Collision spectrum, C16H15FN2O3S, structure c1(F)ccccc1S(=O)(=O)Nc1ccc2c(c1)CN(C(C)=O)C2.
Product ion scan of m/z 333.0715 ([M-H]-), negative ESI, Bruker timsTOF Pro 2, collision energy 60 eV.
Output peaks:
95.0293:10.7; 104.0501:2.9
111.0246:4.9; 117.0450:2.3
129.0456:4.1; 130.0526:2.5
131.0609:19.3; 133.0772:10.7
159.0557:3.9; 173.0719:10.7
175.0868:7.6; 179.0736:5.0
180.0811:3.3; 204.0690:28.6
205.0772:100.0; 207.0919:5.7
223.0678:5.6; 225.0831:8.7
269.0380:3.7; 289.0462:3.1
